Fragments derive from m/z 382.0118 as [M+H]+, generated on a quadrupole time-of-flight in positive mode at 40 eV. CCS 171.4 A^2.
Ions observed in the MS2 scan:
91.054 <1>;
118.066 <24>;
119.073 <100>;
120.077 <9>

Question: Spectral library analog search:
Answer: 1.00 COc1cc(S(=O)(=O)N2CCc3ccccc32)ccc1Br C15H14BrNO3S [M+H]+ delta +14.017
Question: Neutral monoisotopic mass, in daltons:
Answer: 381.0034
Question: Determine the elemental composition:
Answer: C16H16BrNO3S
Question: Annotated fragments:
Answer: 119.073 C8H9N+; 118.066 C8H8N+
Question: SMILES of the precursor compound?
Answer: CCOc1ccc(Br)cc1S(=O)(=O)N1CCc2ccccc21
